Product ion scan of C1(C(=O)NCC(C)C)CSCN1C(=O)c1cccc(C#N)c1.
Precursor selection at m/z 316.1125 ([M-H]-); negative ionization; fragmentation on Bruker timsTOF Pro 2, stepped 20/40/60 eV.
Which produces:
s > 30 % at m/z 158.0645 [C7H12NOS-] / 270.1247 [C15H16N3O2-].
m 5–30 % at m/z 102.0354 [C7H4N-] / 156.0332 [C9H4N2O-] / 167.0823 [C8H11N2O2-] / 171.0555 [C10H7N2O-] / 189.0121 [C9H5N2OS-] / 201.1034 [C12H13N2O-].
CCS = 175.3
